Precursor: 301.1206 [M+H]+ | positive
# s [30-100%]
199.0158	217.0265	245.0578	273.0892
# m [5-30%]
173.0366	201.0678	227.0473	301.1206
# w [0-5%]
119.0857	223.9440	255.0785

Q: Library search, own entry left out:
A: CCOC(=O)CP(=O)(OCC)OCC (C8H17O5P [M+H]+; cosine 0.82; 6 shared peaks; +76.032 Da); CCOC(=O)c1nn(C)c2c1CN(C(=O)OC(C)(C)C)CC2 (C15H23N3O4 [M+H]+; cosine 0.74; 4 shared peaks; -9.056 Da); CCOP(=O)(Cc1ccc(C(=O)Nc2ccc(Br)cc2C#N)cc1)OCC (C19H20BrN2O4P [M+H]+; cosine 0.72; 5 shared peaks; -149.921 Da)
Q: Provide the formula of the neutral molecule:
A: C14H21O5P
Q: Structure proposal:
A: CCOC(=O)c1ccc(CP(=O)(OCC)OCC)cc1
Q: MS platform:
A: Orbitrap ID-X
Q: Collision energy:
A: NCE 20%
